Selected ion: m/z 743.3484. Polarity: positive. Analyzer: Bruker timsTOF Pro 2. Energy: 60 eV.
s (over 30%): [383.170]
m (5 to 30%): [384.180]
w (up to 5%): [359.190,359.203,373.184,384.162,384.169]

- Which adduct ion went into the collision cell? [2M+Na]+
- MONOISOTOPIC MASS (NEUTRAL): 360.1798
- Neutral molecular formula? C18H24N4O4
